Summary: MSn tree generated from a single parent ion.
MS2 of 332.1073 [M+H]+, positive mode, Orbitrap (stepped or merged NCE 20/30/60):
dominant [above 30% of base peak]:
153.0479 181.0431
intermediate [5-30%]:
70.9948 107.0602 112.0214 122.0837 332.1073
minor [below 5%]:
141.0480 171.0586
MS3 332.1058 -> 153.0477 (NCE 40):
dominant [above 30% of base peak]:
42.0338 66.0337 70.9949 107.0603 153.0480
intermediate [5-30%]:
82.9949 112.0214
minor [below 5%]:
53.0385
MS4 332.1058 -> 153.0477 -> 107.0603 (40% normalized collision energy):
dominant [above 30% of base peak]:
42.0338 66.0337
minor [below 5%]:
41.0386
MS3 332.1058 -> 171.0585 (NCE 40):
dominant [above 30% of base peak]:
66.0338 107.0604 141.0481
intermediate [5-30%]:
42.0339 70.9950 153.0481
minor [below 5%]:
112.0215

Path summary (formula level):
C16H18N3O3S+ -(C9H9NO3)-> C7H9N2S+ -(CH2S)-> C6H7N2+
Formula	C16H17N3O3S
Smiles	COC(=O)c1cccc(NC(=O)CSc2cc(C)nc(C)n2)c1
